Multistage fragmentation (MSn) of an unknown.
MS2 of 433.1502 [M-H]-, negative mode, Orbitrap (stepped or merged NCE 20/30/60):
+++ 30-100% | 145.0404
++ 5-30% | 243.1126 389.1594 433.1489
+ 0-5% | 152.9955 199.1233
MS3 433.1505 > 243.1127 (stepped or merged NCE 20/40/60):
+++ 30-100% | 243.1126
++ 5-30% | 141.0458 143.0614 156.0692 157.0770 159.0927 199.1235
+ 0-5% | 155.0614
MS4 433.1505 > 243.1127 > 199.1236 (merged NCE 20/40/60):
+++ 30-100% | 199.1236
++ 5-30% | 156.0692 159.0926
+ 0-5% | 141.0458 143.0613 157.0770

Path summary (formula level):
C23H21N4O5- -(C9H6N2O3)-> C14H15N2O2- -(CO2)-> C13H15N2-
Q: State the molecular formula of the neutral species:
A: C23H22N4O5
Q: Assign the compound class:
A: Organoheterocyclic compounds > Diazanaphthalenes > Benzodiazines
Q: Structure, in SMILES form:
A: CC1(C)NC2N(C1=O)c1ccccc1C2(O)CC(C(=O)O)n1cnc2ccccc2c1=O
Q: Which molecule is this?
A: Tryptoquivaline Q
